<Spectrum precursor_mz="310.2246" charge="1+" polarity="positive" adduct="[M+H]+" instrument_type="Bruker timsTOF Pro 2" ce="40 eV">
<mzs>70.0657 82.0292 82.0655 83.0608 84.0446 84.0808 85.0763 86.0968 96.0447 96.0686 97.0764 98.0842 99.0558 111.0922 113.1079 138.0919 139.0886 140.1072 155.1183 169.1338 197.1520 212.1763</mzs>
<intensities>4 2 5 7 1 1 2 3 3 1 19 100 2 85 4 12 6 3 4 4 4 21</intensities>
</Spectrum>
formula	C15H27N5O2
smiles	CCc1nnc(CN2CCN(CC(=O)NCC(C)C)CC2)o1
